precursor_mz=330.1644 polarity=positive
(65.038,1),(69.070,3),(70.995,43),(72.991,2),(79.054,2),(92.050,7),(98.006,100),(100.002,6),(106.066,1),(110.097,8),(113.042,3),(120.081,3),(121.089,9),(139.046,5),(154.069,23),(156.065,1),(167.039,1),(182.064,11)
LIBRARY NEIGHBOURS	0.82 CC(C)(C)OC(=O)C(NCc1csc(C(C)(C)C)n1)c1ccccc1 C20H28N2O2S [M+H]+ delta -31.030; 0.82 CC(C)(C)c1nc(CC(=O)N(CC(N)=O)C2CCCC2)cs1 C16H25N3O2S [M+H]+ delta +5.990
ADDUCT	[M+H]+
NEUTRAL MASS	329.1562
FORMULA	C18H23N3OS
FRAGMENTS	182.064 C9H12NOS+, 154.069 C8H12NS+, 139.046 C7H9NS+, 98.006 C4H4NS+, 92.050 C6H6N+
GROUPS	amide, pyridine, thiazole
SMILES	C1CC1N(Cc1ccccn1)C(=O)c1sc(C(C)(C)C)nc1C
NAME	2-tert-butyl-N-cyclopropyl-4-methyl-N-[(pyridin-2-yl)methyl]-1,3-thiazole-5-carboxamide
INSTRUMENT	Bruker timsTOF Pro 2
COLLISION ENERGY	60 eV
CCS	183.2
